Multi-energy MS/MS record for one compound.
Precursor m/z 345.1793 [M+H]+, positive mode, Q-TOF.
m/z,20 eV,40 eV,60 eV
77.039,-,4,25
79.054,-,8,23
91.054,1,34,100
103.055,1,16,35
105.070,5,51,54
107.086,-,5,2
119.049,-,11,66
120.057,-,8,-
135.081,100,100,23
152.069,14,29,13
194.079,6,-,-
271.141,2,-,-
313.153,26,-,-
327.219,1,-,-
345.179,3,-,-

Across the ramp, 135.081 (C9H11O+) is the base peak at the low end and 91.054 (C7H7+) at the high end.
Question: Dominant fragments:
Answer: 313.153 C16H20F3N2O+, 152.069 C6H9F3N+, 135.081 C9H11O+, 119.049 C8H7O+, 105.070 C8H9+, 103.055 C8H7+, 91.054 C7H7+, 79.054 C6H7+
Question: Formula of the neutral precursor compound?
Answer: C17H23F3N2O2
Question: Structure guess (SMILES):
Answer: COCc1ccc(CNC2CCC(C(F)(F)F)N(C(C)=O)C2)cc1
Question: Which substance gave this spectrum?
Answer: 1-[5-({[4-(methoxymethyl)phenyl]methyl}amino)-2-(trifluoromethyl)piperidin-1-yl]ethan-1-one
